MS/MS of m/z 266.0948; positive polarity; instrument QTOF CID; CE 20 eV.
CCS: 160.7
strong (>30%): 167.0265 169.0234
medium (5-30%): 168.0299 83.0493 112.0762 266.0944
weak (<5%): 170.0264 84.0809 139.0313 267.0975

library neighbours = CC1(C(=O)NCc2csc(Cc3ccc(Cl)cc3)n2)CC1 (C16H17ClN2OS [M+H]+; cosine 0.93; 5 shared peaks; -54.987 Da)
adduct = [M+H]+
candidate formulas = C10H17FNO4P (-1.5 ppm), C14H16ClNO2 (+2.1 ppm), C9H13F6NO (-9.8 ppm), C10H20NO3PS (-9.9 ppm); 25 CHNOPSFCl formulas within 10 ppm
formula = C14H16ClNO2
smiles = C1Cc2cc(Cl)cc(CNC(=O)C3CCC3)c2O1
name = N-[(5-chloro-2,3-dihydro-1-benzofuran-7-yl)methyl]cyclobutanecarboxamide
